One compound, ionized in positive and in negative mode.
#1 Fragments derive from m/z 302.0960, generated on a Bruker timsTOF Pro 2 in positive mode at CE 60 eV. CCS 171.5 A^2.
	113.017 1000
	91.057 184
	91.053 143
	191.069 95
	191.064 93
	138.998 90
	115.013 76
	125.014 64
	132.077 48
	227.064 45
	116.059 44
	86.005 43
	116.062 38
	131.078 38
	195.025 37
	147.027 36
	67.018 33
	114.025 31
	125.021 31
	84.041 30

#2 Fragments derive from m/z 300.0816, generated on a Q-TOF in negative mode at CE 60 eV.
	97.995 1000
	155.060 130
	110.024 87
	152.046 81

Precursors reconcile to 301.0887 from 302.0960 as [M+H]+, 301.0889 from 300.0816 as [M-H]-.
- Candidate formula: C15H15N3O2S
- Which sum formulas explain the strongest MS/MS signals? from the [M-H]- precursor, 110.024 C5H4NO2-, 97.995 C3H2N2S-
- Annotated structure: O=C1CC(C(=O)Nc2nc(Cc3ccccc3)cs2)CN1
